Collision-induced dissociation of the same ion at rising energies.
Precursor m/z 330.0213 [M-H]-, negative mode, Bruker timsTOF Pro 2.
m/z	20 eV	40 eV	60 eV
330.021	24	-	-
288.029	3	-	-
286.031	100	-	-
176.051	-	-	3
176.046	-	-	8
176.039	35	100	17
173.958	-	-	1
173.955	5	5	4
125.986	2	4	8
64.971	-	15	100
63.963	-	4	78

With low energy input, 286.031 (C12H13ClNO3S-) is the prominent product ion; with high energy input, 64.971 (HO2S-) is.
Fragments	286.031 C12H13ClNO3S-, 176.039 C6H10NO3S-, 64.971 HO2S-, 63.963 O2S-
Formula	C13H14ClNO5S
Smiles	c1c(Cl)cc(C(=O)O)cc1S(=O)(=O)N1CC2COCC2C1
